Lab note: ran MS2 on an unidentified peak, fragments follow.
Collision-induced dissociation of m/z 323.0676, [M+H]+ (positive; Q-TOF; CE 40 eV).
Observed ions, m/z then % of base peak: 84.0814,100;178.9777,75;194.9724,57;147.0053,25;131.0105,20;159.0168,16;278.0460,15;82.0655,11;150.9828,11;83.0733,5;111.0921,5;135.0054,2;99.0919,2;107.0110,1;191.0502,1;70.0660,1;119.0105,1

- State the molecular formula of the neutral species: C12H13F3N2O3S
- So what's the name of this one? 2,3,4-trifluoro-N-(2-oxoazepan-3-yl)benzene-1-sulfonamide
- Connectivity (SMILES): O=C1NCCCCC1NS(=O)(=O)c1ccc(F)c(F)c1F
